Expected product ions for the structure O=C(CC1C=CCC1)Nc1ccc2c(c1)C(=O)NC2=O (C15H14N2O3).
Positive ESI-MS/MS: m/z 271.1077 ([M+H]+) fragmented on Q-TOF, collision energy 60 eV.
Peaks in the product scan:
       m/z Intensität  Zuordnung
--------------------------------
    67.055          6      C5H7+
    74.016         13      C6H2+
    75.023         55      C6H3+
    78.034          5     C5H4N+
    89.039          5      C7H5+
    90.034         22     C6H4N+
   103.018        100     C7H3O+
   105.045          9    C6H5N2+
   106.030         10
   115.030         14    C7H3N2+
   116.050         10     C8H6N+
   117.045          9    C7H5N2+
   118.029         35    C7H4NO+
   120.045          5    C7H6NO+
   133.039         13   C7H5N2O+
   161.035         16  C8H5N2O2+
Ion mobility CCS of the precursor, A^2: 166.7
